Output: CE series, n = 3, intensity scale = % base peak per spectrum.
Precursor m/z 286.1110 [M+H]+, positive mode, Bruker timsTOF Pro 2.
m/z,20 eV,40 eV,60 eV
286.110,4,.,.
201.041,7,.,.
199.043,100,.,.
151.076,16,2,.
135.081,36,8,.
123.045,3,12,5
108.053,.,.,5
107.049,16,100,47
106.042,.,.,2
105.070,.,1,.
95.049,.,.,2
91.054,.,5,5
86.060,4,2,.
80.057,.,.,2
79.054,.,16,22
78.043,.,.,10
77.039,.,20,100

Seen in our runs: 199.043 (C9H11O3S+) tops the low-energy scan, 77.039 (C6H5+) tops the high-energy scan.
Fragments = 199.043 C9H11O3S+; 135.081 C9H11O+; 107.049 C7H7O+; 79.054 C6H7+; 77.039 C6H5+
Formula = C13H19NO4S
Smiles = c1(S(=O)(=O)N2CCOCC2)ccc(C)cc1OCC
Name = 4-(2-ethoxy-4-methylbenzenesulfonyl)morpholine
